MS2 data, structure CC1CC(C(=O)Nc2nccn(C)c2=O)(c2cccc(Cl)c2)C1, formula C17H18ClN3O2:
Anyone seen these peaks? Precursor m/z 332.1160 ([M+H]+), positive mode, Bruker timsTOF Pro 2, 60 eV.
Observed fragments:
- >30%: 115.055; 125.016; 128.063; 129.071
- 5-30%: 116.062; 143.086; 144.094; 151.032
CCS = 180.0
